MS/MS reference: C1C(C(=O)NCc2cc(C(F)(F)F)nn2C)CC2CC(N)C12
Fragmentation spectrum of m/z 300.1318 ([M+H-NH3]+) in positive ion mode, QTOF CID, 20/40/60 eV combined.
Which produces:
FAINT (<5%): 68.995 [CF3+] / 91.054 [C7H7+] / 150.092 [C9H12NO+]. MODERATE (5-30%): 77.039 [C6H5+] / 93.070 [C7H9+] / 95.086 [C7H11+] / 110.022 / 121.065 [C8H9O+]. INTENSE (>30%): 163.048 [C6H6F3N2+] / 300.132 [C14H17F3N3O+].
Ion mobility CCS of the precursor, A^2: 167.9
